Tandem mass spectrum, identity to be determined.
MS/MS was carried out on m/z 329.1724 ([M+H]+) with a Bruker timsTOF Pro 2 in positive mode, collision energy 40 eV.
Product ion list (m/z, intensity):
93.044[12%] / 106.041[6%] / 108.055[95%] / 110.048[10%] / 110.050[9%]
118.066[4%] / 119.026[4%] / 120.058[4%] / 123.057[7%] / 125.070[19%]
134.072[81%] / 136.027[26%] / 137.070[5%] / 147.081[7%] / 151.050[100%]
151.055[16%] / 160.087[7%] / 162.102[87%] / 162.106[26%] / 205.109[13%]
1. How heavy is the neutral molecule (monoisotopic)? 328.1648
2. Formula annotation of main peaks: 205.109 C10H13N4O+, 162.102 C9H12N3+, 160.087 C9H10N3+, 151.050 C7H7N2O2+, 134.072 C7H8N3+, 125.070 C6H9N2O+, 108.055 C5H6N3+, 93.044 C5H5N2+
3. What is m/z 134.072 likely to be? C7H8N3+
4. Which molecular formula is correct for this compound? C16H20N6O2
5. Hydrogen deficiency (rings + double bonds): 10
6. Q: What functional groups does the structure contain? methoxy, aniline nitrogen, urea, pyridine, piperidine, pyrimidine
7. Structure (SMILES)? COc1ccc(NC(=O)NC2CCN(c3ncccn3)CC2)cn1
